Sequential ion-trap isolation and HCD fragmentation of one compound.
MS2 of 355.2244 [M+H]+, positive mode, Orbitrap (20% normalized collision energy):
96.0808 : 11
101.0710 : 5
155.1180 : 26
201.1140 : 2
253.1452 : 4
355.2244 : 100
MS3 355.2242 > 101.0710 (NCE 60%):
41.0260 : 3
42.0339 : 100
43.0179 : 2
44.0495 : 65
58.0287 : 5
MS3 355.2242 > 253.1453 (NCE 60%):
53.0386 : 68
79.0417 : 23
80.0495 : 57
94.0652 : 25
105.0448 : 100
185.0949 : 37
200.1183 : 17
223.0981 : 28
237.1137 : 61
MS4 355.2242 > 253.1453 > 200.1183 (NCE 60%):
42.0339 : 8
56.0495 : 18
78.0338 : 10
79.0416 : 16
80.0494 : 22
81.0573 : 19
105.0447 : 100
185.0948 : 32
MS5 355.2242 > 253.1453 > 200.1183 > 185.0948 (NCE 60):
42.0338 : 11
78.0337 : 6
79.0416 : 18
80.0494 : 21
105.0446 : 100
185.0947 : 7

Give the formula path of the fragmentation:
C19H27N6O+ -(C15H18N4)-> C4H9N2O+
C19H27N6O+ -(C4H10N2O)-> C15H17N4+ -(C3H3N)-> C12H14N3+ -(CH3)-> C11H11N3+
- Molecular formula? C19H26N6O
- Tentative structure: CCc1cc(NC2CCN(CC(=O)NC)CC2)nc(-c2ccncc2)n1
